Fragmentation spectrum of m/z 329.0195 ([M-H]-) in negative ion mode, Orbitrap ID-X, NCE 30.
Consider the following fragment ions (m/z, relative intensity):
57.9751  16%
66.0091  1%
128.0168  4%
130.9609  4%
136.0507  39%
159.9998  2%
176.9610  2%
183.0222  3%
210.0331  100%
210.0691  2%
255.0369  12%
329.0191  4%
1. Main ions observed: 130.9609 C2HN3S2-, 128.0168 C5H6NOS-, 57.9751 CNS-
2. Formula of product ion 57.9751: CNS-
3. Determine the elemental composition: C11H14N4O2S3
4. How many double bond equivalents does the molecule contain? 7
5. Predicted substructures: amide, thioether
6. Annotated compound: 2-[(4,5-dimethyl-1,3-oxazol-2-yl)sulfanyl]-N-[5-(ethylsulfanyl)-1,3,4-thiadiazol-2-yl]acetamide
7. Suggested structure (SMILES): CCSc1nnc(NC(=O)CSc2nc(C)c(C)o2)s1
